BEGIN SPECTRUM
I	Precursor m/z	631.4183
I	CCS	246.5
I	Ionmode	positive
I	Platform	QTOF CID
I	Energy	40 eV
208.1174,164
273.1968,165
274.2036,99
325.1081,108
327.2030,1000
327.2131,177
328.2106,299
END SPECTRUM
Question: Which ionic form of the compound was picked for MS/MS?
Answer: [2M+Na]+
Question: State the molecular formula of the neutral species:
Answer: C18H28N2O2
Question: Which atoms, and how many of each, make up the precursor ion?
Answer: C36H56N4NaO4+
Question: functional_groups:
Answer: amide; methoxy; aniline nitrogen; benzene ring
Question: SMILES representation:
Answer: C(=O)(CNc1cccc(C(C)OC)c1)NC1CCCCC1C
